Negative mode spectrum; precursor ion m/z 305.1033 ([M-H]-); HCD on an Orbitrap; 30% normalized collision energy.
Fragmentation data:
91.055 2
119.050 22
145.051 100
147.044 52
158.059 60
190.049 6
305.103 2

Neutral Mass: 306.1117
Candidate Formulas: C10H11FN10O (+1.4 ppm), C11H21F3O4S (-2.2 ppm), C17H14N4O2 (-3.6 ppm); 24 CHNOPSFCl formulas within 5 ppm
Formula: C17H14N4O2
Precursor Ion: C17H13N4O2-
Groups: pyridine, furan, pyrimidine
Smiles: c1coc(C(CNc2ncnc3cnccc23)c2ccco2)c1
